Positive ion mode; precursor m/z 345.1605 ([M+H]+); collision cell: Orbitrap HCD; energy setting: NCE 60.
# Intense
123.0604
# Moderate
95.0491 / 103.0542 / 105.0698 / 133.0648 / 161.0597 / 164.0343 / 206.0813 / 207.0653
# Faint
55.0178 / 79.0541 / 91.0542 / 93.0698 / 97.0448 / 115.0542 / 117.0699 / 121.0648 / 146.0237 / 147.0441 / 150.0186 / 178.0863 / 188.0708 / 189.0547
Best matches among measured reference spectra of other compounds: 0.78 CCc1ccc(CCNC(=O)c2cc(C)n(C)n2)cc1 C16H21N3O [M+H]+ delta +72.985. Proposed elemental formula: C19H21FN2O3. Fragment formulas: 206.0813 C11H12NO3+, 164.0343 C8H6NO3+, 161.0597 C10H9O2+, 133.0648 C9H9O+, 123.0604 C8H8F+, 105.0698 C8H9+, 103.0542 C8H7+, 95.0491 C6H7O+. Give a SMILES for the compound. Cc1ccc(CNC(=O)c2coc3c2C(=O)NCC(C)(C)C3)cc1F. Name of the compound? N-[(3-fluoro-4-methylphenyl)methyl]-7,7-dimethyl-4-oxo-4H,5H,6H,7H,8H-furo[3,2-c]azepine-3-carboxamide.
